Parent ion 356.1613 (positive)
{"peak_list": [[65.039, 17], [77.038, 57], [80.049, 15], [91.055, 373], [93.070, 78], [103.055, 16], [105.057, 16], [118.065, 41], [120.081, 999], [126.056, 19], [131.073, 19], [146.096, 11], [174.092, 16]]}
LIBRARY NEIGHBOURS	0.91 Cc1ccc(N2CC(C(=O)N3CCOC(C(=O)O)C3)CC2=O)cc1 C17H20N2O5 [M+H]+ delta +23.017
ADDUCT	[M+H]+
FORMULA	C19H21N3O4
DIAGNOSTIC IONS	77.038 = phenyl
SMILES	Cc1ccc(N2CC(C(=O)N3CC(c4cc(CO)on4)C3)CC2=O)cc1
INSTRUMENT	Bruker timsTOF Pro 2
COLLISION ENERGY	60 eV
CCS	187.7
